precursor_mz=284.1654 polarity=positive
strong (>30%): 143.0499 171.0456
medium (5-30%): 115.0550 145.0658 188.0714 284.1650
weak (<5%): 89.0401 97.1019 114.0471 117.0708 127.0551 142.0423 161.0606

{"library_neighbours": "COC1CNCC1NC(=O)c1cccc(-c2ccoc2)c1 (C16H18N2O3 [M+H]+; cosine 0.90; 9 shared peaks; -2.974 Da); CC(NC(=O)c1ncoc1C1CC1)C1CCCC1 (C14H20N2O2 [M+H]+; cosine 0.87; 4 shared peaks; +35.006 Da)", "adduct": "[M+H]+", "neutral_mass": "283.1572", "formula": "C18H21NO2", "smiles": "CC(C)(CNC(=O)c1cccc2cc(O)ccc12)C1CC1", "name": "N-(2-cyclopropyl-2-methylpropyl)-6-hydroxynaphthalene-1-carboxamide", "instrument": "Bruker timsTOF Pro 2", "collision_energy": "stepped 20/40/60 eV", "ccs": "170.8"}
